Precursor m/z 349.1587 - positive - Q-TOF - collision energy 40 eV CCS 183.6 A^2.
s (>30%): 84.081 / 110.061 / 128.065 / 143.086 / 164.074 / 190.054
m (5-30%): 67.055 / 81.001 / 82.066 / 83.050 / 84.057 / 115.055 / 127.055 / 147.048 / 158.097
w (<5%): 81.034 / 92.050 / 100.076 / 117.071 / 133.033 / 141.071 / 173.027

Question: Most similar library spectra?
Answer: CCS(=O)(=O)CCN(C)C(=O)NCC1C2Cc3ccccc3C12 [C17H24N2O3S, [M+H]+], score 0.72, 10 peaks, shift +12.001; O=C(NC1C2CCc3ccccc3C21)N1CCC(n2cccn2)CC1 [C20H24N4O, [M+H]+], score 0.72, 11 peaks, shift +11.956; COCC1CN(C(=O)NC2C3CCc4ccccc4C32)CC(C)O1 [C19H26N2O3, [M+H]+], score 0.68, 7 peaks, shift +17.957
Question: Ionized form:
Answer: [M+H]+
Question: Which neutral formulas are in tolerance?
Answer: C18H24N2O3S (+1.9 ppm), C16H21FN6S (-5.2 ppm), C19H25O4P (+6.8 ppm); 67 CHNOPSFCl formulas within 10 ppm
Question: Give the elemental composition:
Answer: C18H24N2O3S
Question: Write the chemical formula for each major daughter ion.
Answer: 190.054 C7H12NO3S+; 164.074 C6H14NO2S+; 143.086 C11H11+; 110.061 C6H8NO+; 84.081 C5H10N+; 83.050 C5H7O+; 81.001 CH5O2S+; 67.055 C5H7+
Question: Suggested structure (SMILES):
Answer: CS(=O)(=O)CC1CCN(C(=O)NCC2C3Cc4ccccc4C23)C1
